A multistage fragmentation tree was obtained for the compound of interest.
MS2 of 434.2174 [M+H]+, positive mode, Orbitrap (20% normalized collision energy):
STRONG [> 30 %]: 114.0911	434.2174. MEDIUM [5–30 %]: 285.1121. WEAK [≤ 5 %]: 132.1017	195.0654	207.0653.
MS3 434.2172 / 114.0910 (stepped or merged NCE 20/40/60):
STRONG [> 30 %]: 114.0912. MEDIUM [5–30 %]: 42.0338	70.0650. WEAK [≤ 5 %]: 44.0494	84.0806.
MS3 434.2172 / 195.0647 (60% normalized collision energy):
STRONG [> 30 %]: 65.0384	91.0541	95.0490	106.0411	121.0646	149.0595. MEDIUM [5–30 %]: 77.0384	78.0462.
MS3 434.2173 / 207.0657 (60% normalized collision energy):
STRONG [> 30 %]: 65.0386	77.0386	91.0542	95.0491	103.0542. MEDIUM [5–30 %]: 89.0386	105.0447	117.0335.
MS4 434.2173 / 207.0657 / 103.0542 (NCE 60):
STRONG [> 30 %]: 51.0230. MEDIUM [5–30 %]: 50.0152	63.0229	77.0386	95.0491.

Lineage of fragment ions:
C23H32NO7+, minus C17H20O6 gives C6H12NO+
C23H32NO7+, minus C13H21NO3 gives C10H11O4+
C23H32NO7+, minus C12H21NO3 gives C11H11O4+, minus C3H4O4 gives C8H7+
Formula: C23H31NO7
Smiles: COc1c(C)c2c(c(O)c1CC=C(C)CCC(=O)OCCN1CCOCC1)C(=O)OC2
Name: mycophenolate mofetil
